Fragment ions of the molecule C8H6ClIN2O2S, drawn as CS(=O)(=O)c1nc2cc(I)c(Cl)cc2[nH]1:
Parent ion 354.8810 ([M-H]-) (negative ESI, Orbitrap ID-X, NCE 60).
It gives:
(74.0030,4)
(101.0138,7)
(113.0139,9) <C7HN2->
(126.9043,71) <I->
(147.9825,18) <C7HClN2->
(148.9903,100) <C7H2ClN2->
(152.9852,4)
(161.8731,4)
(193.0067,9) <C8H5N2O2S->
(227.9754,59) <C8H5ClN2O2S->
(240.9256,5) <C7H2IN2->
(274.8871,7) <C7HClIN2->
(275.8943,78) <C7H2ClIN2->
(291.8895,4)
(354.8797,5) <C8H5ClIN2O2S->
